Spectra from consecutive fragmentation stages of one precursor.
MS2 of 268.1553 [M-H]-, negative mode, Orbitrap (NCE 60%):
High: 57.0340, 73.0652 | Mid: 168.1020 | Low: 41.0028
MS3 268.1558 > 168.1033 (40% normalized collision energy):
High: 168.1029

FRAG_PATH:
C14H22NO4- -(C5H8O2)-> C9H14NO2-
Which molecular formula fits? C14H23NO4. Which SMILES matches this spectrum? CC(C)(C)OC(=O)N1CC(C(=O)O)C2(CCCC2)C1.
